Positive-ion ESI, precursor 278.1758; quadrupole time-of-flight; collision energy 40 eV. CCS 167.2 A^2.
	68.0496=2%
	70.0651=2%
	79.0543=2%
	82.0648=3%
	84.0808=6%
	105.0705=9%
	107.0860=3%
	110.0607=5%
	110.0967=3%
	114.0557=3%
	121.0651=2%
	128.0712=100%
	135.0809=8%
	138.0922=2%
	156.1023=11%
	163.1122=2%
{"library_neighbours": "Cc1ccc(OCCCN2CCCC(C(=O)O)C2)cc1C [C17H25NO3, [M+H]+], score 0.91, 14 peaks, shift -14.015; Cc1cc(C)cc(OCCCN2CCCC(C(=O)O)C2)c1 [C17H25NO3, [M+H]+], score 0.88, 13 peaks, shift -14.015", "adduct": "[M+H]+", "formula": "C16H23NO3", "fragments": "156.1023 C8H14NO2+; 135.0809 C9H11O+; 128.0712 C6H10NO2+; 105.0705 C8H9+; 84.0808 C5H10N+", "smiles": "C1C(C(=O)O)CCN1CCCOc1cc(C)ccc1C"}
